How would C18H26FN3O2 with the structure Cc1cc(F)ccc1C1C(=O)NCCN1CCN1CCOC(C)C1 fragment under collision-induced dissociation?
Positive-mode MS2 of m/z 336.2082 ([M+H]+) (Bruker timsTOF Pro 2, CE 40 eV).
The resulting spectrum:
| m/z | rel. int. | ion |
|---|---|---|
| 128.1077 | 100 | C7H14NO+ |
| 137.0769 | 22 |  |
| 235.1245 | 11 | C13H16FN2O+ |
| 192.0824 | 9 | C11H11FNO+ |
| 123.0616 | 7 | C8H8F+ |
| 207.1297 | 6 | C12H16FN2+ |
| 164.0876 | 6 | C10H11FN+ |
| 98.0973 | 5 | C6H12N+ |
| 84.0815 | 4 | C5H10N+ |
| 114.0921 | 3 | C6H12NO+ |
| 117.0707 | 3 |  |
| 85.0768 | 2 | C4H9N2+ |
Collision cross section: 173.5
